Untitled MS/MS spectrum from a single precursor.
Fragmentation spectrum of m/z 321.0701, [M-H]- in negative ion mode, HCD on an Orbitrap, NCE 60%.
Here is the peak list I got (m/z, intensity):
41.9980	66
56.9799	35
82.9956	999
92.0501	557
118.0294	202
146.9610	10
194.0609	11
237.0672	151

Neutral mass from [M-H]-: 321.0701 + 1.0073 = 322.0774 Da.
Taking C18H14N2O2S from the 39 candidates at 5 ppm (-0.7 ppm error, RDBE 13).
So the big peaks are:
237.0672 C14H9N2O2-, loss of C4H4S
118.0294 C7H4NO-, loss of C11H9NOS
92.0501 C6H6N-, loss of C12H7NO2S
82.9956 C4H3S-, loss of C14H10N2O2
41.9980 CNO-, loss of C17H13NOS; cyanate
Cleavage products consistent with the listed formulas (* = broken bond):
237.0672 *C(=O)Nc1ccc(C(=O)Nc2ccccc2)cc1
118.0294 *C(=O)Nc1ccccc1
92.0501 *Nc1ccccc1
82.9956 *c1cccs1
It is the C18H14N2O2S compound drawn as O=C(Nc1ccccc1)c1ccc(NC(=O)c2cccs2)cc1.
